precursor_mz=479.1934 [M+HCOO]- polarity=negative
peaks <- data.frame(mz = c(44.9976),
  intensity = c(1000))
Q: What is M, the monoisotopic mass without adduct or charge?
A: 434.1954
Q: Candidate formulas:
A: C16H36ClFN4O2S2 (-0.1 ppm), C24H26N4O4 (-0.5 ppm), C24H34O3S2 (+0.6 ppm), C20H35Cl2F3O2 (-3.3 ppm), C19H34F4O2S2 (+3.6 ppm); 78 CHNOPSFCl formulas within 5 ppm
Q: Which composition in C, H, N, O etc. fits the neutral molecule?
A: C24H26N4O4
Q: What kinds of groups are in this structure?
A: urea; benzene ring; piperidine
Q: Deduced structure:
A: c12cc(CNC(=O)N3CCCC(Cc4nc(-c5ccccc5C)no4)C3)ccc1OCO2
Q: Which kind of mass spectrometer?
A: Orbitrap ID-X
Q: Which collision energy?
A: NCE 15%
